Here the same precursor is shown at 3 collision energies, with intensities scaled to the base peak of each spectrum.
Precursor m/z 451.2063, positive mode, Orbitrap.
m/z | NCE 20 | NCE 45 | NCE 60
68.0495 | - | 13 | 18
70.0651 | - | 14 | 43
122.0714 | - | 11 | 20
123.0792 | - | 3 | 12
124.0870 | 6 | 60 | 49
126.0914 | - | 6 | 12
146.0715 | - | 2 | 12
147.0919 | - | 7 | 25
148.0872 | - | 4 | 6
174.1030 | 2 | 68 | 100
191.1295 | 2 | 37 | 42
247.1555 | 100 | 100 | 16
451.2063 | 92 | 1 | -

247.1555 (C13H19N4O+) dominates at low energy and 174.1030 (C10H12N3+) at high energy.
1. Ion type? [M+H]+
2. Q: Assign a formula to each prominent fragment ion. 247.1555 C13H19N4O+; 191.1295 C10H15N4+; 174.1030 C10H12N3+; 147.0919 C9H11N2+; 146.0715 C8H8N3+; 126.0914 C7H12NO+; 122.0714 C6H8N3+; 70.0651 C4H8N+
3. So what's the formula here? C21H25F3N6O2
4. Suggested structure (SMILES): FC(F)(F)c1cc(N2CCc3ncnc(NC4CCN(C(=O)CC)C4)c3C2)cnc1OC
5. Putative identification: Leniolisib
